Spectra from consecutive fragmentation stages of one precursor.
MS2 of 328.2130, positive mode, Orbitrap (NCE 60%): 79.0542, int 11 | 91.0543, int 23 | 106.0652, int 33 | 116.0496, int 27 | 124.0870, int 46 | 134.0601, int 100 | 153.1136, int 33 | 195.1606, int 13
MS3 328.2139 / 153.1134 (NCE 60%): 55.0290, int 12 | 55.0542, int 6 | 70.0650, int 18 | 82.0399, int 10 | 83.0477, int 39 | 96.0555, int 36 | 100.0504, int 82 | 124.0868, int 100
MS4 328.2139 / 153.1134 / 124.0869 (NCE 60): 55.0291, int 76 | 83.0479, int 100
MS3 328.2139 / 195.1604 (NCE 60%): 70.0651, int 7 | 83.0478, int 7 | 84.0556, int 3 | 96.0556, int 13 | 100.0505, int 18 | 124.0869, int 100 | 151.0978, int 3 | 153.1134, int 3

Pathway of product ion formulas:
C18H26N5O+, minus C11H13NO gives C7H13N4+, minus CH3N gives C6H10N3+
C18H26N5O+, minus C8H7NO gives C10H19N4+
Q: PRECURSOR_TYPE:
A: [M+H]+
Q: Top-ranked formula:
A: C18H25N5O
Q: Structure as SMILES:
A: CNc1ccccc1C(=O)N1CCCC(c2nncn2C(C)C)C1
